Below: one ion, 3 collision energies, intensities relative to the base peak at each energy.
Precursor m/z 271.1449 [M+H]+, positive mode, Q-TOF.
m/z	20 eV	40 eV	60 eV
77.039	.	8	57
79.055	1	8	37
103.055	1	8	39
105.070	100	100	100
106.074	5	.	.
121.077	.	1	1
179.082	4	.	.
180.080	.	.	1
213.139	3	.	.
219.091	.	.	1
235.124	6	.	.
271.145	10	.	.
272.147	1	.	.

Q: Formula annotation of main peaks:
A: 105.070 C8H9+; 103.055 C8H7+; 79.055 C6H7+; 77.039 C6H5+
Q: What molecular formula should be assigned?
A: C16H18N2O2
Q: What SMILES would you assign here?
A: Cc1ccccc1CNc1ccccc1NC(=O)CO
